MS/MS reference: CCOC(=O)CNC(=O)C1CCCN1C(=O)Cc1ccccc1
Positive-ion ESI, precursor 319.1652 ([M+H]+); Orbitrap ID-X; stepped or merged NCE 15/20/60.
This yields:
70.0650 100
91.0542 17
188.1072 48
216.1023 25
